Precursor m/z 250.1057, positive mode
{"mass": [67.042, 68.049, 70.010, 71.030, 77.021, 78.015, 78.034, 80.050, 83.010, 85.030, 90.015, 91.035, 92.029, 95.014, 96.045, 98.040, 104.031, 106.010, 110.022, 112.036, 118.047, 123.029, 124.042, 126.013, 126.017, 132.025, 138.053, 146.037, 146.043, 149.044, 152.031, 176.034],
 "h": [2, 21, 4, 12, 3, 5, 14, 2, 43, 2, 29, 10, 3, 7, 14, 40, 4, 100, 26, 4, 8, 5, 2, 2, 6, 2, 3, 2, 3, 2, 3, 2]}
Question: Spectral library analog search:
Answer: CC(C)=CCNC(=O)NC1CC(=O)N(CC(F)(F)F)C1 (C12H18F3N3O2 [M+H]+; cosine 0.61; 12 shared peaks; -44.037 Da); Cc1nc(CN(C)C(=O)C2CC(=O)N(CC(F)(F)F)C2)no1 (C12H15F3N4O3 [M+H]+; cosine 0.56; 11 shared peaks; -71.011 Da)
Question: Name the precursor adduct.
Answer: [M+H-H2O]+
Question: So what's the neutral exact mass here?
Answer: 267.1082
Question: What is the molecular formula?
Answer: C11H16F3NO3
Question: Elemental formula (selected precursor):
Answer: C11H15F3NO2+
Question: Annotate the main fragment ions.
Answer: 118.047 C5H6F2N+, 110.022 C3H3F3N+, 106.010 C3H2F2NO+, 96.045 C5H6NO+, 90.015 C3H2F2N+, 83.010 C2H2F3+, 78.034 C5H4N+, 68.049 C4H6N+
Question: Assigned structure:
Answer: CCCCN(CC(F)(F)F)C(=O)C1CC1C(=O)O
Question: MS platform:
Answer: Bruker timsTOF Pro 2
Question: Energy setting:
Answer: 60 eV
Question: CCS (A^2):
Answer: 148.6
